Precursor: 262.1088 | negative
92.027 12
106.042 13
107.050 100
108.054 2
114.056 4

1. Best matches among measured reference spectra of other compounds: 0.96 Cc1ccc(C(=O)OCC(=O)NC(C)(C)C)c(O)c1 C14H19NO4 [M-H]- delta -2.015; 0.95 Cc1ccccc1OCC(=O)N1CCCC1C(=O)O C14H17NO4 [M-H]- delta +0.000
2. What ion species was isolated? [M-H]-
3. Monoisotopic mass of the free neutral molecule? 263.1158
4. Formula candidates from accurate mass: C14H17NO4 (+1.2 ppm), C7H17N7O2S (-1.4 ppm), C7H14F5N5 (-3.3 ppm), C5H16F3N7S (+7.9 ppm); 14 CHNOPSFCl formulas within 10 ppm
5. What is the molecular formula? C14H17NO4
6. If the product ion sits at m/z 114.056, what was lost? C9H8O2
7. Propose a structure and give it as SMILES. Cc1cccc(OCC(=O)N2CCCC2C(=O)O)c1
8. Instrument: Bruker timsTOF Pro 2
9. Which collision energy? 60 eV
10. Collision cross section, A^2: 164.0
